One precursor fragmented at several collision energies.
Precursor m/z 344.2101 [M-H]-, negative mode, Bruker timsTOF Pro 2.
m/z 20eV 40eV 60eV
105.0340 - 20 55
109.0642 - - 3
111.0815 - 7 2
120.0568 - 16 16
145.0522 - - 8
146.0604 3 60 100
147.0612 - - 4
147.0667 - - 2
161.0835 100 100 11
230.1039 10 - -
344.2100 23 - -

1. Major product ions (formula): 161.0835 C8H9N4-
2. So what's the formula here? C18H27N5O2
3. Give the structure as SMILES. Cc1nn(C)c2ncc(NC(=O)NCCOC3CCCCC3C)cc12
4. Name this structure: 3-{1,3-dimethyl-1H-pyrazolo[3,4-b]pyridin-5-yl}-1-{2-[(2-methylcyclohexyl)oxy]ethyl}urea
